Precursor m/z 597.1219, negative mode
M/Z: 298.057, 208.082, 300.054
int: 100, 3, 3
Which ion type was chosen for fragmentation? [2M-H]-. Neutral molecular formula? C13H17NO3S2. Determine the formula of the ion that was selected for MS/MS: C26H33N2O6S4-. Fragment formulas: 298.057 C13H16NO3S2-. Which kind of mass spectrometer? Bruker timsTOF Pro 2. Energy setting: 20 eV. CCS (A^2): 239.4.
